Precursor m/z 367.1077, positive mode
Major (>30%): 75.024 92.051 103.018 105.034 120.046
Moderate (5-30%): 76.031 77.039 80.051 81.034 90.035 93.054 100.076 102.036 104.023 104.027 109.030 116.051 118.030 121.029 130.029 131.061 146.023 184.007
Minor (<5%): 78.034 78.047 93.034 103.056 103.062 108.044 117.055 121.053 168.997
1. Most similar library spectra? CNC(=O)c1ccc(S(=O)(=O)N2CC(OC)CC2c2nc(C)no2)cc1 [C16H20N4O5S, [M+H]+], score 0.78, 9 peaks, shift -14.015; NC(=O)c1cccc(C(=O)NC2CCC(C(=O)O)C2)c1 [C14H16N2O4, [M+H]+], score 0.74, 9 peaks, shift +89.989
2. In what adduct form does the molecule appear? [M+H]+
3. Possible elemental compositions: C16H19F4O3P (-1.0 ppm), C15H18N4O5S (+1.7 ppm), C20H15FN2O4 (-3.2 ppm), C17H22ClF3OS (-7.6 ppm); 134 CHNOPSFCl formulas within 10 ppm
4. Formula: C15H18N4O5S
5. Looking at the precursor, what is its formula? C15H19N4O5S+
6. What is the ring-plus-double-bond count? 9
7. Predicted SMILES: Cc1noc(C2CCC(CNS(=O)(=O)c3cccc(C(N)=O)c3)O2)n1
8. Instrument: Bruker timsTOF Pro 2
9. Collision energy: 60 eV
10. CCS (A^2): 175.7
